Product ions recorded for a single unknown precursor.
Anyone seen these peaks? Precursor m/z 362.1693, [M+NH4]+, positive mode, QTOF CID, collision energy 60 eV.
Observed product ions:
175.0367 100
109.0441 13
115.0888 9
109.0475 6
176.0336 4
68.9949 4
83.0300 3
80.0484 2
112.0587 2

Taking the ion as [M+NH4]+, the neutral mass is 362.1693 - 18.0338 = 344.1355 Da.
Accurate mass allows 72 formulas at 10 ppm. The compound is C16H19F3N2O3 (+2.0 ppm, 7 rings plus double bonds).
Fragment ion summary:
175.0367 C8H6F3O+, loss of C8H17N3O2
68.9949 CF3+, loss of C15H23N3O3
The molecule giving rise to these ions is C(=O)(Cc1ccc(OC(F)(F)F)cc1)N1CC(C(N)=O)CCC1C (C16H19F3N2O3).
